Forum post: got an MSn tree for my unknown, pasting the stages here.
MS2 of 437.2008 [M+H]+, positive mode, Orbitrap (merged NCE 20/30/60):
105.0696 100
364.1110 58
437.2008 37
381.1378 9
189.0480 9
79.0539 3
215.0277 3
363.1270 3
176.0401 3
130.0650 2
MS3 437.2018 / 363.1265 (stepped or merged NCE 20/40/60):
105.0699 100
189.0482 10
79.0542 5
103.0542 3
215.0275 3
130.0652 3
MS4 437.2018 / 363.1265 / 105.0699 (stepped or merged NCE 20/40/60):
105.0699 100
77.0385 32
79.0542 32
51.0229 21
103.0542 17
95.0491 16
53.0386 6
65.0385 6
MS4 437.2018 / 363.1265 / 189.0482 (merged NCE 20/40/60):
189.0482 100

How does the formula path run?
C24H29N4O2S+, minus C4H10O gives C20H19N4OS+, minus C12H10N4OS gives C8H9+
C24H29N4O2S+, minus C4H10O gives C20H19N4OS+, minus C10H10N2O gives C10H9N2S+
Top-ranked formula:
C24H28N4O2S
Compound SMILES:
Cc1ccc(CNC(=O)c2ccc(-n3ccnc3SCC(=O)NC(C)(C)C)cc2)cc1
